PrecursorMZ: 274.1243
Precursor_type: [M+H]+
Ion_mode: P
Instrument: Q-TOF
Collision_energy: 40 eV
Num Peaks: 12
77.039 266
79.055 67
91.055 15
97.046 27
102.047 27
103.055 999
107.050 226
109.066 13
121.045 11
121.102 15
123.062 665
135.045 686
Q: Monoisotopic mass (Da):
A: 273.1165
Q: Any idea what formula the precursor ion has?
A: C16H17FNO2+
Q: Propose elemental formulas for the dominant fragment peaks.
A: 135.045 C8H7O2+; 123.062 C8H8F+; 79.055 C6H7+; 77.039 C6H5+
Q: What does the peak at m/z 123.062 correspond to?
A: C8H8F+
Q: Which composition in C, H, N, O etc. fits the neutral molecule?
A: C16H16FNO2
Q: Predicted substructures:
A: amide, phenol, benzene ring, aryl fluoride
Q: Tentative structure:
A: Cc1ccc(O)c(C(=O)NCCc2ccc(F)cc2)c1
